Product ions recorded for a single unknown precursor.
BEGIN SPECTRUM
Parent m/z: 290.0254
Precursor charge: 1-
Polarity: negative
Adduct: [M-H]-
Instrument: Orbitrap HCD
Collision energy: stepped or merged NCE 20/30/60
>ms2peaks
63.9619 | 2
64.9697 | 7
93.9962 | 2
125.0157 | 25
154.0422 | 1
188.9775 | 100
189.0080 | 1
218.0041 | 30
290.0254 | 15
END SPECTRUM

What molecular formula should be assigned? C11H14ClNO4S
Canonical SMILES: c1(C)ccc(Cl)cc1S(=O)(=O)N(C)C(C)C(=O)O
Common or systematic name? (2S)-2-(N-methyl-5-chloro-2-methylbenzenesulfonamido)propanoic acid
